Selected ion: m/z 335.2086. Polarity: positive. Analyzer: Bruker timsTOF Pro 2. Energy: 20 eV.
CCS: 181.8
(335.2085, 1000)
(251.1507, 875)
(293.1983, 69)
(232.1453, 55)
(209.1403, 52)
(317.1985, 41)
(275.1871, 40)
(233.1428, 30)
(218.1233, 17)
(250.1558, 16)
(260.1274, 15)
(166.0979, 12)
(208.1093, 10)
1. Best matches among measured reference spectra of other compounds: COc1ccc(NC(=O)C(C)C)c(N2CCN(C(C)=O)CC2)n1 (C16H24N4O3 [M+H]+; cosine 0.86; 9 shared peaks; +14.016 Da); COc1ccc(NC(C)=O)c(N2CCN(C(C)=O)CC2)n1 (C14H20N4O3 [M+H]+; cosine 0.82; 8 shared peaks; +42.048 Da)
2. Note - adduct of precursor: [M+H]+
3. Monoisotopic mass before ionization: 334.2005
4. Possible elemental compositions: C17H26N4O3 (+2.5 ppm), C14H30N4O3S (-7.6 ppm), C17H29ClF2N2 (+7.8 ppm); 20 CHNOPSFCl formulas within 10 ppm
5. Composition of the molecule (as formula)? C17H26N4O3
6. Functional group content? amide, methoxy, pyridine, piperazine
7. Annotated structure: COc1ccc(NC(=O)CC(C)C)c(N2CCN(C(C)=O)CC2)n1
